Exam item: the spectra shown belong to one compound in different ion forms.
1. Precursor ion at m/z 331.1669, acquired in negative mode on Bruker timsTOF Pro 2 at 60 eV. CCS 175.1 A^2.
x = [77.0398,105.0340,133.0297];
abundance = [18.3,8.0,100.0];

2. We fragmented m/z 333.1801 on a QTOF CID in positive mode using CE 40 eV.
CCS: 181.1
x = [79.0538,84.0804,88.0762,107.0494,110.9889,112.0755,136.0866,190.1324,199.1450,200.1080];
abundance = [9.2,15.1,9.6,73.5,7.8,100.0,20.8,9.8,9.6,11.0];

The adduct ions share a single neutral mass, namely 332.1742 from 331.1669 as [M-H]-, 332.1728 from 333.1801 as [M+H]+.
Molecular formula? C18H24N2O4. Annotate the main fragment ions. from the [M+H]+ precursor, 200.1080 C13H14NO+; 136.0866 C9H12O+; 112.0755 C6H10NO+; 107.0494 C7H7O+; 84.0804 C5H10N+. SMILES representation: O=C(Cc1ccccc1O)N1CCC(C(=O)N2CCOCC2)CC1.
